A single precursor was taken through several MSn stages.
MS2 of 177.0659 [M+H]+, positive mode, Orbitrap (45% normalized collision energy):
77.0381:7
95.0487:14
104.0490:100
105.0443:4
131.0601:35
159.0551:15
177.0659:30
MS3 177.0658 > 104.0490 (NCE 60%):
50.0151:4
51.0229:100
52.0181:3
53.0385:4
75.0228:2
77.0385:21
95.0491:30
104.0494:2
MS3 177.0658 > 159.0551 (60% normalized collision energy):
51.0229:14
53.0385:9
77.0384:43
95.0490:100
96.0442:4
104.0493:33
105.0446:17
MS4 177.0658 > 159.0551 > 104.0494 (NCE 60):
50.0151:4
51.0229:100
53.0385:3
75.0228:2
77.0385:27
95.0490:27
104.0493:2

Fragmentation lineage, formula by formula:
C9H9N2O2+ -(H2O)-> C9H7N2O+ -(C2HNO)-> C7H6N+
What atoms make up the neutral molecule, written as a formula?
C9H8N2O2
Output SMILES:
Cc1cc(C(=O)O)c2[nH]ncc2c1
